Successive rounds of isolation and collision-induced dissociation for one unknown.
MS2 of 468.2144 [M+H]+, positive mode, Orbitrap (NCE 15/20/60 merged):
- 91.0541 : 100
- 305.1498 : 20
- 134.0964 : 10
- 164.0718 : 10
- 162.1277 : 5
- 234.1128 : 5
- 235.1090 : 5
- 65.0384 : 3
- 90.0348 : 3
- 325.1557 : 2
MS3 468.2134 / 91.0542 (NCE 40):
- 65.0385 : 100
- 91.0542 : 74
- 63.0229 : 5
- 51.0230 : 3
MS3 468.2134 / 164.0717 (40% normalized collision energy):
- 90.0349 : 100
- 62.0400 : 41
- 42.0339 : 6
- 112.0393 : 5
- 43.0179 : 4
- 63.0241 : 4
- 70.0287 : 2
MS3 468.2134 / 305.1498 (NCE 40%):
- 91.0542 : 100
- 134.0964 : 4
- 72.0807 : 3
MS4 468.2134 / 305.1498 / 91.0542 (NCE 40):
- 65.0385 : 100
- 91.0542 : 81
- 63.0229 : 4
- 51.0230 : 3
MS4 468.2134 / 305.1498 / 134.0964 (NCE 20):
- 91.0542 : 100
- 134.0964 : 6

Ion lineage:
C22H31FN3O7+, minus C15H24FN3O7 gives C7H7+
C22H31FN3O7+, minus C16H20N2O4 gives C6H11FNO3+
C22H31FN3O7+, minus C6H10FNO3 gives C16H21N2O4+, minus C9H14N2O4 gives C7H7+
Determine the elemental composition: C22H30FN3O7. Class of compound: Organic acids and derivatives > Peptidomimetics > Hybrid peptides. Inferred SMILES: COC(=O)CC(NC(=O)C(C)NC(=O)C(NC(=O)OCc1ccccc1)C(C)C)C(=O)CF.
